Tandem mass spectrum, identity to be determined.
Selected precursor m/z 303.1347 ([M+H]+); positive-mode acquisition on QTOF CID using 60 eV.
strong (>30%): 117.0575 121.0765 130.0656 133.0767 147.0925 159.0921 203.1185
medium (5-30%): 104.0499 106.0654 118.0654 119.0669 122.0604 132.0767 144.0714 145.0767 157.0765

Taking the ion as [M+H]+, the neutral mass is 303.1347 - 1.0073 = 302.1274 Da.
Note: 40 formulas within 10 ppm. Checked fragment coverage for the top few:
C16H18N2O4 +2.5 ppm, 86%
C14H15FN6O -5.7 ppm, 86%
C9H15FN8O3 +7.6 ppm, 86%
Result: C16H18N2O4 (+2.5 ppm, RDBE 9). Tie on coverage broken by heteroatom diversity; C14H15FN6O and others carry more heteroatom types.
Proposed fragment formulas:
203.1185 C12H15N2O+, loss of C4H4O3
159.0921 C10H11N2+, loss of C6H8O4
147.0925 C9H11N2+, loss of C7H8O4
133.0767 C8H9N2+, loss of C8H10O4
130.0656 C9H8N+, loss of C7H11NO4
121.0765 C7H9N2+, loss of C9H10O4
117.0575 C8H7N+, loss of C8H12NO4
Everything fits 5-oxo-1-[3-(2-oxopiperidin-1-yl)phenyl]pyrrolidine-3-carboxylic acid, C16H18N2O4, SMILES O=C(O)C1CC(=O)N(c2cccc(N3CCCCC3=O)c2)C1.
